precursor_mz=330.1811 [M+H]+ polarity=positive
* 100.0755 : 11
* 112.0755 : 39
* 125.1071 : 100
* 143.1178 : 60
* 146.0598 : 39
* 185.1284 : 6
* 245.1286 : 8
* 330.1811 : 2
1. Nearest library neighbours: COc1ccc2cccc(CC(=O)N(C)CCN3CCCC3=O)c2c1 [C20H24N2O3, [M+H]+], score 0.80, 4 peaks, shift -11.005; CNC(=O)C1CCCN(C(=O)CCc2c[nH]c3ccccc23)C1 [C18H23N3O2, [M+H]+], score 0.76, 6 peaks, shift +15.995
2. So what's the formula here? C18H23N3O3
3. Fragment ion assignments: 143.1178 C7H15N2O+; 125.1071 C7H13N2+; 112.0755 C6H10NO+
4. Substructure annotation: amide, lactam, benzene ring
5. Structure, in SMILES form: CN(CCN1CCCC1=O)C(=O)CC1CC(=O)Nc2ccccc21
6. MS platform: Orbitrap ID-X
7. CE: NCE 30
